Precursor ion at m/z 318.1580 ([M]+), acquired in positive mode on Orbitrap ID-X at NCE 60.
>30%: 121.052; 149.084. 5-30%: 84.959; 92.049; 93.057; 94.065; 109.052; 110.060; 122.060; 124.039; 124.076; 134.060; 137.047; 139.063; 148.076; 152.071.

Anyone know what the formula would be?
C17H22N2O4
Proposed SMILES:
COc1cc(N)ccc1OCCCOc1ccc(N)cc1OC
